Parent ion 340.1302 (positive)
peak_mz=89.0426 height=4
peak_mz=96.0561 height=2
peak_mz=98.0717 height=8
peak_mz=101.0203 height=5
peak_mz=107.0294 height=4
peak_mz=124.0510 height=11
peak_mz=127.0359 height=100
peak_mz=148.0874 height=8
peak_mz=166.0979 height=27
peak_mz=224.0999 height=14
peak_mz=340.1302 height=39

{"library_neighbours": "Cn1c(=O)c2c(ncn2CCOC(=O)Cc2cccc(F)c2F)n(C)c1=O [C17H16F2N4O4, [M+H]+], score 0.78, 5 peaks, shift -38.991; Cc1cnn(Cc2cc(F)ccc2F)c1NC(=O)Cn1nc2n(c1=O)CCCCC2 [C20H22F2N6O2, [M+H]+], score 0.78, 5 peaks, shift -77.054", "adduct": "[M+H]+", "candidate_formulas": "C12H22ClF4NO3 (+1.4 ppm), C16H19F2N3OS (+3.6 ppm), C9H16F3N9S (+8.2 ppm); 61 CHNOPSFCl formulas within 10 ppm", "formula": "C16H19F2N3OS", "rdbe": "8", "smiles": "CCC(SC)C(=O)Nc1c(C)cnn1Cc1cc(F)ccc1F", "name": "N-{1-[(2,5-difluorophenyl)methyl]-4-methyl-1H-pyrazol-5-yl}-2-(methylsulfanyl)butanamide", "instrument": "Bruker timsTOF Pro 2", "collision_energy": "20/40/60 eV combined"}
